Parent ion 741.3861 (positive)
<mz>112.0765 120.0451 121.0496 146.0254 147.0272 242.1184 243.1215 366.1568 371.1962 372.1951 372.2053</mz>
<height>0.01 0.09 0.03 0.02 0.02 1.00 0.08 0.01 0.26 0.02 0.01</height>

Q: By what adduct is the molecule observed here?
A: [2M+H]+
Q: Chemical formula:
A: C21H26N2O4
Q: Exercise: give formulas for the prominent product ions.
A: 371.1962 C21H27N2O4+, 242.1184 C15H16NO2+, 120.0451 C7H6NO+
Q: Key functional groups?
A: carboxylic acid, amide, benzene ring, piperidine
Q: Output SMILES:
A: C1C=C(CC(=O)Nc2ccc(C(=O)N3CCC(C(=O)O)CC3)cc2)CCC1
Q: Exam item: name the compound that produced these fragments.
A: 1-{4-[2-(cyclohex-1-en-1-yl)acetamido]benzoyl}piperidine-4-carboxylic acid
Q: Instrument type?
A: Bruker timsTOF Pro 2
Q: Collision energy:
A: 60 eV
Q: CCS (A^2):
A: 273.5
